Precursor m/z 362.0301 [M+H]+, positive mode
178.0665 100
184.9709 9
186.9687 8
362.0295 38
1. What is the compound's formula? C16H13BrFN3O
2. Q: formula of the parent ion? C16H14BrFN3O+
3. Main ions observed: 184.9709 C6H6BrN2+, 178.0665 C10H9FNO+
4. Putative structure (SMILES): Fc1ccc(-c2nc(CCNc3cncc(Br)c3)co2)cc1
5. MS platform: Bruker timsTOF Pro 2
6. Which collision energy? 20 eV
7. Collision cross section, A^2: 177.6
